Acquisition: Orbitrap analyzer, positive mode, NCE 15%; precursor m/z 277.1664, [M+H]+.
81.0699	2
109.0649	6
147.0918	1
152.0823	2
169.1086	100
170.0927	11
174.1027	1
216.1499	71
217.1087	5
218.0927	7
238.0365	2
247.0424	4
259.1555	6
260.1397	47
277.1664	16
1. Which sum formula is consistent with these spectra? C14H20N4O2
2. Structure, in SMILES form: CC#CCCCC(=O)Nc1c(C(N)=O)n[nH]c1C(C)C
